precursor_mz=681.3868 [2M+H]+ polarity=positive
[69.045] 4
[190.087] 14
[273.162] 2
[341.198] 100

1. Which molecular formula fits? C19H24N4O2
2. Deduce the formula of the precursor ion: C38H49N8O4+
3. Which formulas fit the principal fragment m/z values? 341.198 C19H25N4O2+, 190.087 C11H12NO2+, 69.045 C3H5N2+
4. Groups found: amide; benzene ring; imidazole
5. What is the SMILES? CCN(C)C(=O)c1cccc(C(=O)NC2CCCC2n2ccnc2)c1
6. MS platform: Bruker timsTOF Pro 2
7. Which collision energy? stepped 20/40/60 eV
8. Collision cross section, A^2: 245.9
